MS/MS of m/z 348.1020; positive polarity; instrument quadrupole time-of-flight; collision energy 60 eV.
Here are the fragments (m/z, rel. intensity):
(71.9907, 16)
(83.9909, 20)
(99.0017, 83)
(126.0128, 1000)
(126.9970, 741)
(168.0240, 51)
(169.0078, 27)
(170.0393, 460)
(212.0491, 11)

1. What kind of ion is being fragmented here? [M+H]+
2. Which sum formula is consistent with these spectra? C16H17N3O4S
3. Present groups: amide; methoxy; benzene ring; thiazole
4. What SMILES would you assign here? c1(NC(C)=O)nc(C(=O)N2CCOc3cc(OC)ccc3C2)cs1
